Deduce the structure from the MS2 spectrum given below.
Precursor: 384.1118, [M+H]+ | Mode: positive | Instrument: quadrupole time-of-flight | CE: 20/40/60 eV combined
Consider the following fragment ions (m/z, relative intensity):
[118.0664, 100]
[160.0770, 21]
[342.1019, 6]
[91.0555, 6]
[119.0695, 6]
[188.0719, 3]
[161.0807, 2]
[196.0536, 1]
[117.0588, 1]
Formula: C20H18ClN3O3
2D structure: CCOc1ccc(-c2noc(C3Cc4ccccc4N3C(C)=O)n2)cc1Cl
Chemical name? 1-[(2S)-2-[3-(3-chloro-4-ethoxyphenyl)-1,2,4-oxadiazol-5-yl]-2,3-dihydro-1H-indol-1-yl]ethan-1-one
